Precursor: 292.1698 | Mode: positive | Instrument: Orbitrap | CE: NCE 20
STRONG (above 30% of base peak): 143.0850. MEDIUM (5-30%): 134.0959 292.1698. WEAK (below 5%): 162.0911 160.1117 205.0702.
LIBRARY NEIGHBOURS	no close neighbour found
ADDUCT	[M+H-H2O]+
FORMULA	C20H23NO2
FRAGMENTS	162.0911 C10H12NO+, 143.0850 C11H11+, 134.0959 C9H12N+
SMILES	Cc1cccc(CC(=O)NCC2(O)CCc3ccccc3C2)c1
